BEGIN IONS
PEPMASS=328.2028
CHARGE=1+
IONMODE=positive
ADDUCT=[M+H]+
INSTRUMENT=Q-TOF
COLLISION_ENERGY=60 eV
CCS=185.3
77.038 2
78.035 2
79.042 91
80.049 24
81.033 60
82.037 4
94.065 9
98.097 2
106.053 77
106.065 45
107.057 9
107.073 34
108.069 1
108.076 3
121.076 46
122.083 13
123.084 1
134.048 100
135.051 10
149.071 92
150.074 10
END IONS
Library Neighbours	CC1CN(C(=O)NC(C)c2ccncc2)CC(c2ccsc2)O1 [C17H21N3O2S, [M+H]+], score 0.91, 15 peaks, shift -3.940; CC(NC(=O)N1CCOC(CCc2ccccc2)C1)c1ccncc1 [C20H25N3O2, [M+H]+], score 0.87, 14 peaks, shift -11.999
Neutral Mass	327.1947
Candidate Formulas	C19H25N3O2 (+2.6 ppm), C14H31FNO4P (-6.0 ppm), C16H29N3O2S (-7.7 ppm), C16H26F5N (-9.2 ppm); 28 CHNOPSFCl formulas within 10 ppm
Formula	C19H25N3O2
Smiles	CC(NC(=O)N(Cc1ccoc1)C1CCCCC1)c1ccncc1
